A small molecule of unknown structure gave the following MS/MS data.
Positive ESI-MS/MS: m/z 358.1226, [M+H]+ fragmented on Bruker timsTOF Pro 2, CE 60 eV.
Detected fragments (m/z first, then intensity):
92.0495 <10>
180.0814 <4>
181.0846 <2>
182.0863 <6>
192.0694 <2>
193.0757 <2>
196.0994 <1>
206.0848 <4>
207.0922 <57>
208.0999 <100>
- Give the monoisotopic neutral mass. 357.1147
- What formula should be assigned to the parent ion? C18H20N3O3S+
- Base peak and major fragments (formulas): 207.0922 C14H11N2+
- Single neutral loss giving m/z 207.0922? C4H9NO3S
- Formula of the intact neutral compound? C18H19N3O3S
- Proposed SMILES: Cc1ccn2cc(-c3ccc(S(=O)(=O)N4CCOCC4)cc3)nc2c1
